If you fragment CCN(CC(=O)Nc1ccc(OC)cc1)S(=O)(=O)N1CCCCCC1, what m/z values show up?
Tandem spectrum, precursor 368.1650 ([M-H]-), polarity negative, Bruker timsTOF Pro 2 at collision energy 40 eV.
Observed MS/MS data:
- x:134.0249; intensity:999; label:C7H4NO2-
- x:205.1020; intensity:458
- x:162.0595; intensity:234; label:C6H12NO2S-
- x:191.0829; intensity:113; label:C10H11N2O2-
- x:353.1428; intensity:112; label:C16H23N3O4S-
- x:64.9716; intensity:90; label:HO2S-
- x:241.0297; intensity:78
- x:63.9640; intensity:66; label:O2S-
CCS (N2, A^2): 188.9
